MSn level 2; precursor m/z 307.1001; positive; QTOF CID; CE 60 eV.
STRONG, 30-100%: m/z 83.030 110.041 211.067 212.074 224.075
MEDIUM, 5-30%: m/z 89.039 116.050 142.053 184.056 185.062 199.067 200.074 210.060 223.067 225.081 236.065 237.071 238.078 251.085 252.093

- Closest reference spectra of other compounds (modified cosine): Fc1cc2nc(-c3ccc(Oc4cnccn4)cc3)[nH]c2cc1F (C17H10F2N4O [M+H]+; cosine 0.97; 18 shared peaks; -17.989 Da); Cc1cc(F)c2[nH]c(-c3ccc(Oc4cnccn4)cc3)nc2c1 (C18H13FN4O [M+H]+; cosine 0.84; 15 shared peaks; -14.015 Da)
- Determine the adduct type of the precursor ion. [M+H]+
- Which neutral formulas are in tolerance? C17H11FN4O (+3.7 ppm), C11H18F4O3S (+5.0 ppm), C13H17ClF2N2O2 (-6.0 ppm), C8H17ClF2N4O4 (+7.1 ppm), C12H14N6O2S (+9.6 ppm); 55 CHNOPSFCl formulas within 10 ppm
- Molecular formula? C17H11FN4O
- Determine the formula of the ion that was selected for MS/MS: C17H12FN4O+
- Structure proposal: Fc1ccc2nc(-c3ccc(Oc4cnccn4)cc3)[nH]c2c1
